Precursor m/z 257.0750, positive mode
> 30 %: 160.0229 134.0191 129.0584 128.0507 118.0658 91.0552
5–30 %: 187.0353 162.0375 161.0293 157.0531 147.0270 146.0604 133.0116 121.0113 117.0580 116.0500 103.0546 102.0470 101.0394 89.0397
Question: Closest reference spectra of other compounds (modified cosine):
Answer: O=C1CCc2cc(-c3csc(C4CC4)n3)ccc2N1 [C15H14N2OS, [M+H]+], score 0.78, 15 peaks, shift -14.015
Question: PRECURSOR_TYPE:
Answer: [M+H]+
Question: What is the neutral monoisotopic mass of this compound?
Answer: 256.0670
Question: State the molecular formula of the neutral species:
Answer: C14H12N2OS
Question: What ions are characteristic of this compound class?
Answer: 91.0552 = benzyl/tropylium
Question: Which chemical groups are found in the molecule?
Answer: lactam, benzene ring, thiazole
Question: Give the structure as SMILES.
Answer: C1(=O)Cc2cc(-c3csc(C4CC4)n3)ccc2N1
Question: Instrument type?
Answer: Bruker timsTOF Pro 2
Question: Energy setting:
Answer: 60 eV
Question: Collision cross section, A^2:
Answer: 162.2
